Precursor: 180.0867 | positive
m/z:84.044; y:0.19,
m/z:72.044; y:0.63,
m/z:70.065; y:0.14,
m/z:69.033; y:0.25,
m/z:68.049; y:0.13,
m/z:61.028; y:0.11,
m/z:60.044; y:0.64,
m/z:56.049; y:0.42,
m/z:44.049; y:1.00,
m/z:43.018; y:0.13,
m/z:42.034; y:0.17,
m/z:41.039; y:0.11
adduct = [M+H]+
formula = C6H13NO5
fragments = 84.044 C4H6NO+, 72.044 C3H6NO+, 70.065 C4H8N+, 69.033 C4H5O+, 60.044 C2H6NO+, 56.049 C3H6N+, 44.049 C2H6N+, 42.034 C2H4N+
rdbe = 1
class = Carbohydrates and carbohydrate conjugates
np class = Carbohydrates; Aminosugars and aminoglycosides; Aminosugars
name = 2-Amino-2-Deoxy-D-Glucopyranose
smiles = NC1C(O)OC(CO)C(O)C1O
reported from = Escherichia coli
instrument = Orbitrap ID-X
collision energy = 60% (normalized)
